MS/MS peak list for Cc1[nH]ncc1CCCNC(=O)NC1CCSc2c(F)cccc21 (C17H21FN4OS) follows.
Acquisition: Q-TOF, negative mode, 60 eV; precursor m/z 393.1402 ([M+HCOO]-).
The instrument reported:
106.9963 : 5 (C6H3S-)
127.0028 : 100 (C6H4FS-)
151.9977 : 19 (C7H3FNS-)
154.0132 : 64 (C7H5FNS-)
182.0447 : 34 (C9H9FNS-)
CCS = 191.9
